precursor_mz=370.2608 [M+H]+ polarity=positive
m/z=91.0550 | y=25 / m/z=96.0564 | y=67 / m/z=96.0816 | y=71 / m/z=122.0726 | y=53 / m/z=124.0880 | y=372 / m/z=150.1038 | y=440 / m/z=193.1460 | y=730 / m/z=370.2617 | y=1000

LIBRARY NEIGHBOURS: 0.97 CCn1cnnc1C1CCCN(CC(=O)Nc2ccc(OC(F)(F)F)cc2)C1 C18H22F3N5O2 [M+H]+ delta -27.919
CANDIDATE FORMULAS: C21H31N5O (+1.8 ppm), C13H35N7O3S (+3.6 ppm), C13H32FN7O4 (+9.6 ppm); 19 CHNOPSFCl formulas within 10 ppm
FORMULA: C21H31N5O
FRAGMENTS: 193.1460 C10H17N4+; 150.1038 C8H12N3+; 124.0880 C6H10N3+; 122.0726 C6H8N3+; 96.0816 C6H10N+; 96.0564 C4H6N3+
RDBE: 9
SMILES: CCn1cnnc1C1CCCN(CC(=O)N(Cc2ccccc2)C(C)C)C1
INSTRUMENT: Bruker timsTOF Pro 2
COLLISION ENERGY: stepped 20/40/60 eV
CCS: 195.0
